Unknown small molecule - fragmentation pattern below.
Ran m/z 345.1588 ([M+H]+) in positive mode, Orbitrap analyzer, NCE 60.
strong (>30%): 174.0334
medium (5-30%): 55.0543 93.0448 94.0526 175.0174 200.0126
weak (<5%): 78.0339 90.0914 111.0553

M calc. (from [M+H]+): 345.1588 - 1.0073 = 344.1515 Da
formula_candidates=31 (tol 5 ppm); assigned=C14H24N4O4S; error=-0.9 ppm; rdbe=5
Given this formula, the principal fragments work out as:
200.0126 C6H6N3O3S+, loss of C8H19NO
174.0334 C5H8N3O2S+, loss of C9H17NO2
94.0526 C5H6N2+, loss of C9H19N2O4S
93.0448 C5H5N2+, loss of C9H20N2O4S
55.0543 C4H7+, loss of C10H18N4O4S
Formula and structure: C14H24N4O4S; N(C(=O)Nc1ccc(S(=O)(=O)NC(C)(C)C)cn1)C(CC)CO
